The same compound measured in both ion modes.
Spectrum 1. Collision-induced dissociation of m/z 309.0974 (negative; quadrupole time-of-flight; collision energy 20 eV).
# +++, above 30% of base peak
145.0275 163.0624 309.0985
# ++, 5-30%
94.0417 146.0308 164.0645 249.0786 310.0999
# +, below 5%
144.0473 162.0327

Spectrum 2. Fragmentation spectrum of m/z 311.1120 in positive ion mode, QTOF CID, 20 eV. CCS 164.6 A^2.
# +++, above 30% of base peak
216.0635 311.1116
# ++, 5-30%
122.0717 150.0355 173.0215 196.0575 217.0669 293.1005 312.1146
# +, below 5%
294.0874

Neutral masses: 310.1047 from 309.0974 as [M-H]-; 310.1047 from 311.1120 as [M+H]+.
Formula: C14H13F3N4O
What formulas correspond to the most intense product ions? from the [M+H]+ precursor, 216.0635 C10H9F3NO+; 196.0575 C10H8F2NO+; 173.0215 C8H4F3O+; 150.0355 C8H5FNO+; 122.0717 C6H8N3+
Canonical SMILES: c1cnc(NCCNC(=O)c2ccccc2C(F)(F)F)cn1
